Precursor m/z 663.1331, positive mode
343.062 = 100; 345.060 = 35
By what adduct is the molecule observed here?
[2M+Na]+
What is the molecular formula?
C16H14ClFN2O2
Main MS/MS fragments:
343.062 C16H14ClFN2NaO2+
Instrument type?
Bruker timsTOF Pro 2
CE:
20 eV
Collision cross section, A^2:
242.1
